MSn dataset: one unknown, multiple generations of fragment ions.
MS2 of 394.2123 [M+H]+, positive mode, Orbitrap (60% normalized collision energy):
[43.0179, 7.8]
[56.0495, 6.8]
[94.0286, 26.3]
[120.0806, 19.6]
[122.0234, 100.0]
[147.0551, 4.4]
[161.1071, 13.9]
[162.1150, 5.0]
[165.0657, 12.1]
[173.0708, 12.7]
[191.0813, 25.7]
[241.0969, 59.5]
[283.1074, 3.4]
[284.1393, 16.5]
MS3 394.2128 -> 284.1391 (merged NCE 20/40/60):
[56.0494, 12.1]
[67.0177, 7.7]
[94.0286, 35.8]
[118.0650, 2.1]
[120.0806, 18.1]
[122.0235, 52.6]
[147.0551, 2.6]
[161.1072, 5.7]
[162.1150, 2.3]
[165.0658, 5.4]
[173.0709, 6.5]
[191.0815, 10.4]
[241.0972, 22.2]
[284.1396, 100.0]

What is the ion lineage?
C23H28N3O3+ -(C7H10O)-> C16H18N3O2+
formula: C23H27N3O3
smiles: CC(=O)c1ccc(N2CCN(C(=O)c3ccnc(OC4CCCC4)c3)CC2)cc1
